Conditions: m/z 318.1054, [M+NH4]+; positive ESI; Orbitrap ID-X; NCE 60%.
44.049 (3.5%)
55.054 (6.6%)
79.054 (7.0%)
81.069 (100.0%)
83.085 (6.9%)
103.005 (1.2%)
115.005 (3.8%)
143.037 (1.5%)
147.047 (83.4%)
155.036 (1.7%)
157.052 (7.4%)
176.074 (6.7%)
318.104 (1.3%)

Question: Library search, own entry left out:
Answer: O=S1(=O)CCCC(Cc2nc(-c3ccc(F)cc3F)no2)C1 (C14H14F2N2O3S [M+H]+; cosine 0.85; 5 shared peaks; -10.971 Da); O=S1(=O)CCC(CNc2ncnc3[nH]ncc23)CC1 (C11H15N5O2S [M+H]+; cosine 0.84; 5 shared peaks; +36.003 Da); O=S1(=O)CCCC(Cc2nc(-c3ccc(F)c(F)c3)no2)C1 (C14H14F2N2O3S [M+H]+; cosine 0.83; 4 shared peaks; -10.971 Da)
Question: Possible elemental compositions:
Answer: C11H16N4O2S2 (+0.4 ppm), C18H14ClFO (-0.5 ppm), C8H17N2O8P (-2.3 ppm), C15H15ClF2O2 (-4.3 ppm); 29 CHNOPSFCl formulas within 5 ppm
Question: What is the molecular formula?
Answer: C11H16N4O2S2
Question: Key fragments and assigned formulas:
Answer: 55.054 C4H7+, 44.049 C2H6N+
